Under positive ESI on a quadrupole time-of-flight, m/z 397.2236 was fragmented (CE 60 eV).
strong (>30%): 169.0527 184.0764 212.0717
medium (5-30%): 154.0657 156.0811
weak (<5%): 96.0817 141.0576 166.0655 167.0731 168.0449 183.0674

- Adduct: [M+H]+
- What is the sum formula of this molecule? C22H28N4O3
- What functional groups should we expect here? amide, methoxy, tertiary amine, benzene ring, pyridine, piperidine
- Report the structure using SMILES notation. COc1ccc(C(=O)NC2CCN(CC(=O)N(C)C)CC2)cc1-c1ccccn1
